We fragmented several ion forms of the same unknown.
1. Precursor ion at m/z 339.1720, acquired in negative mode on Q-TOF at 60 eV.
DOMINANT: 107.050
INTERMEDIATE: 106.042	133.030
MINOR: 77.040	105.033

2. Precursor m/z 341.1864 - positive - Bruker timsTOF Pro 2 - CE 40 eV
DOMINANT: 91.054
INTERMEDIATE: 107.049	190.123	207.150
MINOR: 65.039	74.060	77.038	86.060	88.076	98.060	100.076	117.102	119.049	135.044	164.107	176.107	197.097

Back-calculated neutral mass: 340.1793 from 339.1720 as [M-H]-, 340.1791 from 341.1864 as [M+H]+.
{"formula": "C20H24N2O3", "fragments": "from the [M+H]+ precursor, 207.150 C12H19N2O+; 190.123 C12H16NO+; 107.049 C7H7O+; 91.054 C7H7+; 86.060 C4H8NO+", "smiles": "O=C(Cc1ccccc1O)NCC1CN(Cc2ccccc2)CCO1"}
